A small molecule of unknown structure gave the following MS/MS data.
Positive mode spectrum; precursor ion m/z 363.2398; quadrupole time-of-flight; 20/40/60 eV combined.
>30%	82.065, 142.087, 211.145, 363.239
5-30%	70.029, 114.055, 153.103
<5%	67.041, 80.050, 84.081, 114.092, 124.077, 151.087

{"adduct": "[M+H]+", "formula": "C19H30N4O3", "smiles": "CN(C)Cc1cc(OC2CCN(CCC(=O)N3CCOCC3)C2)ccn1"}
